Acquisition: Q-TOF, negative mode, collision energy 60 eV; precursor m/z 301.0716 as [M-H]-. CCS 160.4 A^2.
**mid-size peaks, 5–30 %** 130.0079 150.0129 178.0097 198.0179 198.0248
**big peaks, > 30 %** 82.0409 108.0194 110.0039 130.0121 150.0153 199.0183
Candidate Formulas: C12H10F4N4O (-0.7 ppm), C8H16ClFN4O5 (-1.5 ppm), C7H16F2N6OS2 (-2.1 ppm), C9H17ClF2N4OS (+3.0 ppm), C20H14OS (+7.7 ppm); 58 CHNOPSFCl formulas within 10 ppm
Formula: C12H10F4N4O
Precursor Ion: C12H9F4N4O-
Smiles: c1cc(NC(=O)NC(c2ccc(F)cc2)C(F)(F)F)n[nH]1
